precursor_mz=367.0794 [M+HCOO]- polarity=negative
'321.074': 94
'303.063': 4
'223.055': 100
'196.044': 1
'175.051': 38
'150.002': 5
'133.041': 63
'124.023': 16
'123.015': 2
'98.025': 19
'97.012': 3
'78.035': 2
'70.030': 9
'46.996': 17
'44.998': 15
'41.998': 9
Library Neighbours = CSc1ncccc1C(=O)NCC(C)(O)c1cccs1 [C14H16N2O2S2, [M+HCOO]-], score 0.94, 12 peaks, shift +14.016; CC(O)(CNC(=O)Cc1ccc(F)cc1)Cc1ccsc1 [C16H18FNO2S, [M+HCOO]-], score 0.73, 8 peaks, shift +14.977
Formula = C15H18N2O2S2
Smiles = CSc1ncccc1C(=O)NCC(C)(O)Cc1ccsc1
Name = N-{2-hydroxy-2-[(thiophen-3-yl)methyl]propyl}-2-(methylsulfanyl)pyridine-3-carboxamide
Instrument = Orbitrap ID-X, MSn scans merged into one pseudo-MS2
Collision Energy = stepped or merged NCE 15/20/40/60
